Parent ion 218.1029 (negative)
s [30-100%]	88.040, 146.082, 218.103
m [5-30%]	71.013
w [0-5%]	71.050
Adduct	[M-H]-
Neutral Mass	219.1107
Candidate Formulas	C9H17NO5 (-2.3 ppm), C5H13F4N5 (-2.4 ppm), C10H18FNOS (+3.9 ppm)
Formula	C9H17NO5
Class	Alcohols and polyols
Smiles	CC(C)(CO)C(O)C(=O)NCCC(=O)O
Name	pantothenic acid
Reported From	Caenorhabditis elegans
Instrument	Orbitrap ID-X
Collision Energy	NCE 20%
